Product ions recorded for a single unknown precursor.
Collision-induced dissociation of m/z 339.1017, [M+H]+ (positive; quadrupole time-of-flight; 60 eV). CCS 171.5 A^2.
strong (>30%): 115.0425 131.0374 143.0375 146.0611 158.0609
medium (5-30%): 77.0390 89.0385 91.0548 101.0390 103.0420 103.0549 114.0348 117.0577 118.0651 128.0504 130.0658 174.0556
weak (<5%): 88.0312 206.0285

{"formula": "C15H18N2O5S", "smiles": "CCCC(NS(=O)(=O)c1ccc(OC)c2cccnc12)C(=O)O", "name": "2-(5-methoxyquinoline-8-sulfonamido)pentanoic acid"}
